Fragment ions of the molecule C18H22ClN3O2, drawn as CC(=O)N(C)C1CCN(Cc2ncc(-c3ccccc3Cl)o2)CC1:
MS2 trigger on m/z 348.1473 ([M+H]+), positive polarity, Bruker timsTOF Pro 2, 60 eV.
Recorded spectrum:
strong (>30%): 84.081 [C5H10N+] 126.092 [C7H12NO+] 137.016
medium (5-30%): 96.081 [C6H10N+] 101.039 102.047 138.995
